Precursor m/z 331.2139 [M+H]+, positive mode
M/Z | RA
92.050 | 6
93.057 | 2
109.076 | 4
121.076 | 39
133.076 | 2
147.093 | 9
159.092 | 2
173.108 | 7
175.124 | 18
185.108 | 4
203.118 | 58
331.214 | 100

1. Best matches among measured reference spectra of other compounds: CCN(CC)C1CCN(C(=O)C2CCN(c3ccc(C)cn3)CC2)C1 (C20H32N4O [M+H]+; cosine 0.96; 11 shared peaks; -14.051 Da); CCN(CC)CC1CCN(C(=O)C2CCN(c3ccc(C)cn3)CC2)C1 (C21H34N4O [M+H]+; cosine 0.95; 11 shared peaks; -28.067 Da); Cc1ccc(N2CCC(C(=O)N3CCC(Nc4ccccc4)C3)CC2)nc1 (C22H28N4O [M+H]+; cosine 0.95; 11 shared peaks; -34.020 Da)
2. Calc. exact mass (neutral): 330.2056
3. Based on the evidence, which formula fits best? C18H26N4O2
4. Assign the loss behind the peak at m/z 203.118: C6H12N2O
5. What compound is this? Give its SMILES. Cc1ccc(N2CCC(C(=O)N3CC(C)C(C(N)=O)C3)CC2)nc1
6. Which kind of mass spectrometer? Bruker timsTOF Pro 2
7. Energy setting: 20/40/60 eV combined
8. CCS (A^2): 175.4
